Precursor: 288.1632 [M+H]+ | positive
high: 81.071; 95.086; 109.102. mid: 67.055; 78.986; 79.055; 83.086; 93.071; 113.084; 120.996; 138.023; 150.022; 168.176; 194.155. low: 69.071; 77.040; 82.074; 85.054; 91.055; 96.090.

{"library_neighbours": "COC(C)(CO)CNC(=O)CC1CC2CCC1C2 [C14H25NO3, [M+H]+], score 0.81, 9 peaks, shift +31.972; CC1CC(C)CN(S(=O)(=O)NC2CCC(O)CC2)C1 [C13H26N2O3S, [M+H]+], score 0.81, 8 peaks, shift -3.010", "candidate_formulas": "C14H25NO3S (+1.4 ppm), C14H23ClFN3 (-1.8 ppm), C9H20F3N5O2 (-3.4 ppm); 12 CHNOPSFCl formulas within 10 ppm", "formula": "C14H25NO3S", "smiles": "CS(=O)(=O)CC(=O)N1CCCC1CC1CCCCC1", "name": "1-[2-(cyclohexylmethyl)pyrrolidin-1-yl]-2-methanesulfonylethan-1-one", "instrument": "Bruker timsTOF Pro 2", "collision_energy": "40 eV", "ccs": "171.3"}
